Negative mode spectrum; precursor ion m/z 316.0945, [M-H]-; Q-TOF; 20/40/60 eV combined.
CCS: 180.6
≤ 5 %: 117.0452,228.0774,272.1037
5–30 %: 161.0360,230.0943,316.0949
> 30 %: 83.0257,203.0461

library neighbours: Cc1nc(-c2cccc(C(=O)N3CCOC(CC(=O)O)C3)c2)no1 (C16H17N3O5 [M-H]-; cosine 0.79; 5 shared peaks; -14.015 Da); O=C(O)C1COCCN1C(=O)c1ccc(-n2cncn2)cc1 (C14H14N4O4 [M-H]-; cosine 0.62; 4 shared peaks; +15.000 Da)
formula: C15H15N3O5
smiles: Cc1nc(-c2cccc(C(=O)N3CCOCC3C(=O)O)c2)no1
